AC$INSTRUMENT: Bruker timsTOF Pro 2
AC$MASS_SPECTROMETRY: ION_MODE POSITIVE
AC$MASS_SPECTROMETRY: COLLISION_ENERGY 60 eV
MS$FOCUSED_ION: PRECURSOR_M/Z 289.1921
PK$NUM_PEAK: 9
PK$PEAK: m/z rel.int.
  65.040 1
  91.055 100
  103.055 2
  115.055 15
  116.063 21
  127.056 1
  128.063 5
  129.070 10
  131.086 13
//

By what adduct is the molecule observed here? [M+H]+
Neutral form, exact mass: 288.1838
Which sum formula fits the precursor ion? C17H25N2O2+
MS2 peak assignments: 131.086 C10H11+; 129.070 C10H9+; 116.063 C9H8+; 115.055 C9H7+; 91.055 C7H7+
Note: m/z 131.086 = C10H11+
Loss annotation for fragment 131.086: C7H14N2O2
Identify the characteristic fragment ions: 91.055 = benzyl/tropylium
Proposed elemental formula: C17H24N2O2
RDB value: 7
Q: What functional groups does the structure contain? amide; alcohol; tertiary amine; benzene ring; piperidine
In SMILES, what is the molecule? CC(=Cc1ccccc1)CN1CCCC(O)(CC(N)=O)C1
